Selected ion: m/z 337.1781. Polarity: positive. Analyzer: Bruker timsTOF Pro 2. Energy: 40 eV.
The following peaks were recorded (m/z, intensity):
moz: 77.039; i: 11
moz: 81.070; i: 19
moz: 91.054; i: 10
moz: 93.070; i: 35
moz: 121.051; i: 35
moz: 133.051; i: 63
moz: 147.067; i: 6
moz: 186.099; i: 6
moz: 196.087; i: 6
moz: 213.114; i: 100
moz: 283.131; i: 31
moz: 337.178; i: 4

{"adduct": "[M+H]+", "formula": "C18H20N6O", "fragments": "213.114 C12H13N4+, 133.051 C6H5N4+, 93.070 C7H9+", "smiles": "N#Cc1cncnc1N1CC2CCCC2(c2nc(CC3CC3)no2)C1"}
